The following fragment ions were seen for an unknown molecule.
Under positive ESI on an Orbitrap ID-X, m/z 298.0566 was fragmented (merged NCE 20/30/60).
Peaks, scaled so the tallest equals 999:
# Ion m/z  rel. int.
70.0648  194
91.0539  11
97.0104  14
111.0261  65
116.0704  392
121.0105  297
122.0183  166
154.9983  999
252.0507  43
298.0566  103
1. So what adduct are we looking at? [M+H]+
2. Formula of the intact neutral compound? C13H15NO3S2
3. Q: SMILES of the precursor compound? C1CSC(C(=O)N2CCCC2C(=O)O)c2ccsc21
